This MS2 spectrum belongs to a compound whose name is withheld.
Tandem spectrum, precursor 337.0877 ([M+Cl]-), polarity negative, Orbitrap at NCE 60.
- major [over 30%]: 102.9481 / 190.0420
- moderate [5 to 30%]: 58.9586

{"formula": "C17H19ClN2O", "smiles": "C1CCCC1NC(=O)c1cc(-c2ccc(Cl)cc2)[nH]c1C"}
